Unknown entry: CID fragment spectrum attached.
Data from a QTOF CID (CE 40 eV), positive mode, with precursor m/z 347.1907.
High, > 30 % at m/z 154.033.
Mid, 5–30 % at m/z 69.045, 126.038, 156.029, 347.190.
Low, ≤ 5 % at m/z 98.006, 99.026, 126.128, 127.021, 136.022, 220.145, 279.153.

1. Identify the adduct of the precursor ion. [M+H]+
2. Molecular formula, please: C18H26N4OS
3. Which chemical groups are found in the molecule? amide; piperidine; imidazole; thiazole
4. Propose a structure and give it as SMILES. CC(C)c1ncsc1C(=O)N1CCC(CCCn2ccnc2)CC1
5. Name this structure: 4-[3-(1H-imidazol-1-yl)propyl]-1-[4-(propan-2-yl)-1,3-thiazole-5-carbonyl]piperidine
